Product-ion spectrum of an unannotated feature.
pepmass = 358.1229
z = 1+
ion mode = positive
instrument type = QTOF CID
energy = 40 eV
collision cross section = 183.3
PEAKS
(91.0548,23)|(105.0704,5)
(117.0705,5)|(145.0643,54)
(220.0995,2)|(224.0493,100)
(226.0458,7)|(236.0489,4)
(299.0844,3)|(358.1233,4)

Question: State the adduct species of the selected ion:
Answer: [M+H]+
Question: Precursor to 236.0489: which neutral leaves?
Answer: C8H10O
Question: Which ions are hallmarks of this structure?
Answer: 91.0548 = benzyl/tropylium
Question: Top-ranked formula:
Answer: C18H19N3O3S
Question: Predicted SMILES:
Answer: CS(=O)(=O)c1ccc2ncnc(NC(CO)Cc3ccccc3)c2c1
